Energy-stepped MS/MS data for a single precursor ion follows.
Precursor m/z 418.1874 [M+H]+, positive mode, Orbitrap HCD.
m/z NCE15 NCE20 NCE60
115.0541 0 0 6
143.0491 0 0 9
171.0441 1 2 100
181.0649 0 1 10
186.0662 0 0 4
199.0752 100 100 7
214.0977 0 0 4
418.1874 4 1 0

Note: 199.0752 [C13H11O2+] is the top peak at low CE, replaced by 171.0441 [C11H7O2+] once the energy is high.
{"fragments": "199.0752 C13H11O2+, 171.0441 C11H7O2+", "formula": "C23H23N5O3", "smiles": "CCOc1ccc2ccccc2c1C(=O)Nc1cc(C)nn1-c1nc(=O)cc(CC)[nH]1"}
